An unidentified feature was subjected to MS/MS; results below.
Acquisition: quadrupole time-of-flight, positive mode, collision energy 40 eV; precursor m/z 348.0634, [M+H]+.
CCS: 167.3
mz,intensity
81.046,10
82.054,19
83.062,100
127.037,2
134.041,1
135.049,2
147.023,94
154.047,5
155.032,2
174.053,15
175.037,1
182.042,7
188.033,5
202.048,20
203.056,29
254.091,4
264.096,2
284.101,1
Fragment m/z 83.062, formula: C4H7N2+
Q: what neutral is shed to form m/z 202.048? C4H6N2O2S
Which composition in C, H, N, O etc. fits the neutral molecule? C13H12F3N3O3S
Suggested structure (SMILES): Cn1cnc(S(=O)(=O)N2CCOc3c2cccc3C(F)(F)F)c1
Give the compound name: 4-[(1-methyl-1H-imidazol-4-yl)sulfonyl]-8-(trifluoromethyl)-3,4-dihydro-2H-1,4-benzoxazine
